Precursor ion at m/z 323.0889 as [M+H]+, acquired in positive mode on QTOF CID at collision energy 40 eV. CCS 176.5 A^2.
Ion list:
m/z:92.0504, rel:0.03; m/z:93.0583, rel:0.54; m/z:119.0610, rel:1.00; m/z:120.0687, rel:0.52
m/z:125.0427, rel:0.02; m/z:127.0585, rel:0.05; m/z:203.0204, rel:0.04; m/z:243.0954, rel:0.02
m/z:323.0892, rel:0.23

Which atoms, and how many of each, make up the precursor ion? C15H19N2O2S2+. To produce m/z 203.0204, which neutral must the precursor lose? C7H8N2. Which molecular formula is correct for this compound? C15H18N2O2S2. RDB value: 8. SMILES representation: CC(C)(C)c1ccc(S(=O)(=O)N2CCc3cnccc32)s1.
